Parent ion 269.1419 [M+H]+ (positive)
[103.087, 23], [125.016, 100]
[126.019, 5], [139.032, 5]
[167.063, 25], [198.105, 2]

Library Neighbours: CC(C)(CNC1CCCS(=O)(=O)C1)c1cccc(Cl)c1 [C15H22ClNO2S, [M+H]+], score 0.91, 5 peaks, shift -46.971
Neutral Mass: 268.1342
Formula: C14H21ClN2O
Fragments: 167.063 C10H12Cl+; 125.016 C7H6Cl+; 103.087 C4H11N2O+
Smiles: CC(N)C(=O)N(C)C(c1ccccc1Cl)C(C)C
Instrument: Bruker timsTOF Pro 2
Collision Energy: 20 eV
Ccs: 158.9
